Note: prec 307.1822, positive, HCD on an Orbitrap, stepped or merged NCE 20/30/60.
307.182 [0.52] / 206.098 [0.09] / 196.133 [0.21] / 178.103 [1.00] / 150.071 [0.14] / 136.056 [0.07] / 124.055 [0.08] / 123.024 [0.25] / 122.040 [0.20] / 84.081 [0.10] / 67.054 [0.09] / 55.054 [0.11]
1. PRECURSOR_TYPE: [M+H]+
2. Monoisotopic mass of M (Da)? 306.1744
3. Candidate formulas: C18H27O2P (+0.2 ppm), C17H23FN2O2 (+1.9 ppm), C14H24F2N2O3 (-1.9 ppm); 10 CHNOPSFCl formulas within 5 ppm
4. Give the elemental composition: C17H23FN2O2
5. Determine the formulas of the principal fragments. 196.133 C11H18NO2+; 178.103 C11H13FN+; 150.071 C9H9FN+; 122.040 C7H5FN+; 55.054 C4H7+
6. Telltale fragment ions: 84.081 = tetrahydropyridinium (piperidine type)
7. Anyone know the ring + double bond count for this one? 7
8. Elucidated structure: O=C(NC1CCCN(c2ccccc2F)C1)C1CCOCC1
